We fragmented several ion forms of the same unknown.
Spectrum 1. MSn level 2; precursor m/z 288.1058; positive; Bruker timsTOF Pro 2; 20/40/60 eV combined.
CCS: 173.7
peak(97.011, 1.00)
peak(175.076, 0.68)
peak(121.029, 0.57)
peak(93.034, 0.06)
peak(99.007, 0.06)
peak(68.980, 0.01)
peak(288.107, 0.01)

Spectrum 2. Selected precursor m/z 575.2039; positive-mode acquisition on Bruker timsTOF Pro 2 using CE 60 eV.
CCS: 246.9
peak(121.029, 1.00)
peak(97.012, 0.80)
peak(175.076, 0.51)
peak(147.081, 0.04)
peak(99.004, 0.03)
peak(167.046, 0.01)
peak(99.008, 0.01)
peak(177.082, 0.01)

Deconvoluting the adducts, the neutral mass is 287.0985 from 288.1058 as [M+H]+, 287.0983 from 575.2039 as [2M+H]+.
Provide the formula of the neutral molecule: C16H17NO2S. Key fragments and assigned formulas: from the [2M+H]+ precursor, 175.076 C11H11O2+; 147.081 C10H11O+; 121.029 C7H5O2+; 97.012 C5H5S+. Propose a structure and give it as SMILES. s1cccc1CNC(=O)c1ccc(OCC2CC2)cc1.
